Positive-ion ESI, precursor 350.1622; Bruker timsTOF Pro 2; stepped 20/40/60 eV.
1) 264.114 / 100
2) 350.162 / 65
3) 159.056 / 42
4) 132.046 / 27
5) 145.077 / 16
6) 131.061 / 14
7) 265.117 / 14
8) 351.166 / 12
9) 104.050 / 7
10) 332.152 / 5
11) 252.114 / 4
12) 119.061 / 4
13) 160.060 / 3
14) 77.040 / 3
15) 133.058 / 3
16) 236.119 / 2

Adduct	[M+H]+
Candidate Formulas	C19H19N5O2 (+3.0 ppm), C13H26F3NO4S (+4.2 ppm), C10H22F3N5O5 (-6.8 ppm), C11H26F3N5S2 (-9.3 ppm); 53 CHNOPSFCl formulas within 10 ppm
Formula	C19H19N5O2
Fragments	332.152 C19H18N5O+, 264.114 C16H14N3O+, 252.114 C15H14N3O+, 159.056 C9H7N2O+, 145.077 C9H9N2+, 132.046 C8H6NO+, 131.061 C8H7N2+, 104.050 C7H6N+
Neutral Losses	H2O (water) to 332.152
Smiles	c1cn2cc(C(=O)Nc3ccccc3CN3CCNC3=O)nc2cc1C
